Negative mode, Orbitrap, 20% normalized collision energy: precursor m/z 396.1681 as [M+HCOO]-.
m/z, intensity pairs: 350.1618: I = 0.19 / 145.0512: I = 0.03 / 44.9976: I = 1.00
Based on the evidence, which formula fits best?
C19H21N5O2
Formula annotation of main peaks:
350.1618 C19H20N5O2-
Functional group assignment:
amide, pyridine, piperidine, furan
Exam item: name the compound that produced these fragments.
N-[(5-METHYLFURAN-2-YL)METHYL]-1-{PYRIDO[2,3-B]PYRAZIN-7-YL}PIPERIDINE-4-CARBOXAMIDE
Elucidated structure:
Cc1ccc(CNC(=O)C2CCN(c3cnc4nccnc4c3)CC2)o1
